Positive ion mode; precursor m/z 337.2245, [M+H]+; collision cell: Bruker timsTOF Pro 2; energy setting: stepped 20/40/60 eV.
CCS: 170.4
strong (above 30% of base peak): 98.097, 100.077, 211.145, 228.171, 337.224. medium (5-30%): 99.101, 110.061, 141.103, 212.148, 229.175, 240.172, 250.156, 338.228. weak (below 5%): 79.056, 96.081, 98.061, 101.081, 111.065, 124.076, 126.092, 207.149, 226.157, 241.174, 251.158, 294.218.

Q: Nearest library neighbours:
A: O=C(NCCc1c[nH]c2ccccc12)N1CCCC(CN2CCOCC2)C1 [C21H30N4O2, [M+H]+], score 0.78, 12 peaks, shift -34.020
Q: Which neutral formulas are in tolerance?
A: C10H28N10OS (+1.2 ppm), C17H28N4O3 (+3.2 ppm), C12H29ClN8O (+5.8 ppm); 18 CHNOPSFCl formulas within 10 ppm
Q: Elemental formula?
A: C17H28N4O3
Q: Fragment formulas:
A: 228.171 C11H22N3O2+, 211.145 C11H19N2O2+, 110.061 C6H8NO+, 100.077 C5H10NO+, 98.097 C6H12N+
Q: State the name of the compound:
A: N-[(3,5-dimethyl-1,2-oxazol-4-yl)methyl]-4-[(morpholin-4-yl)methyl]piperidine-1-carboxamide
Q: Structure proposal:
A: N(Cc1c(C)noc1C)C(=O)N1CCC(CN2CCOCC2)CC1
